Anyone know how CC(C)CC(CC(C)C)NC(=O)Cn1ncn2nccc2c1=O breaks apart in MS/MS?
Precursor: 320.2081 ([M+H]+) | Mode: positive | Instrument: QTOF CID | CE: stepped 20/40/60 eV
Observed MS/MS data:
strong (>30%): 95.0245 149.0466 [C6H5N4O+] 177.0416 [C7H5N4O2+]
medium (5-30%): 144.1754 [C9H22N+] 194.0680 [C7H8N5O2+] 320.2091 [C16H26N5O2+]
Collision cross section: 180.6
